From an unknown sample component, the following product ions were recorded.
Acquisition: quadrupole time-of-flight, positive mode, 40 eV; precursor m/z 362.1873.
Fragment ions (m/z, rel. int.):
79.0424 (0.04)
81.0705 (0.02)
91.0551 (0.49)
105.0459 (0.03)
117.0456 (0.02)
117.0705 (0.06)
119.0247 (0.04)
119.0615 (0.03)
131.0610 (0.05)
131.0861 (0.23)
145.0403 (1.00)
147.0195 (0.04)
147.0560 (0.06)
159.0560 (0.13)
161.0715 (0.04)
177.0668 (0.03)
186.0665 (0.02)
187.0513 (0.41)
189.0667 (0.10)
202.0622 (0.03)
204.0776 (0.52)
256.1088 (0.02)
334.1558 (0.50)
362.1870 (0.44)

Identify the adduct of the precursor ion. [M+H]+. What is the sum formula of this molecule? C22H23N3O2. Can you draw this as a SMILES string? Cc1onc(-c2cccnc2)c1C(=O)NCC1(Cc2ccccc2)CCC1.
